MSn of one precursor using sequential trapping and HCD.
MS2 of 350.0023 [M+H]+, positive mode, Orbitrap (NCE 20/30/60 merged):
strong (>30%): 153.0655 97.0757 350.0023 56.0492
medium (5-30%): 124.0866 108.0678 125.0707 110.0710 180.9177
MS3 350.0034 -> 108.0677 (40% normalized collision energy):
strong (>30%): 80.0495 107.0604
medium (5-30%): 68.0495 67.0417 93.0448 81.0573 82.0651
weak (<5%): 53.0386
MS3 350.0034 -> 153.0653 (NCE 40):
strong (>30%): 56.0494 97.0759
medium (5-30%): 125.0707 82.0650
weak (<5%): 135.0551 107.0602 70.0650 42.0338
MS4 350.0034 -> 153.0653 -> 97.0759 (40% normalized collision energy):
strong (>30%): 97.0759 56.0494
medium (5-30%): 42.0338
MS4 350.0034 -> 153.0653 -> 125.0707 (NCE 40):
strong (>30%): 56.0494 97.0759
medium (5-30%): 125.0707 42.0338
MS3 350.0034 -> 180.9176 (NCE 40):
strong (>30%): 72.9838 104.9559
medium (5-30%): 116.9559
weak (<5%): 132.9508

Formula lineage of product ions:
C11H13ClN3O4S2+ -(C5H5ClNO4S2)-> C6H8N2+
C11H13ClN3O4S2+ -(C4H4ClNO2S2)-> C7H9N2O2+ -(C2O2)-> C5H9N2+
C11H13ClN3O4S2+ -(C4H4ClNO2S2)-> C7H9N2O2+ -(CO)-> C6H9N2O+
C11H13ClN3O4S2+ -(C7H11N3O2)-> C4H2ClO2S2+
Formula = C11H12ClN3O4S2
Smiles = Cc1c(C(NS(=O)(=O)c2ccc(Cl)s2)C(=O)O)cnn1C
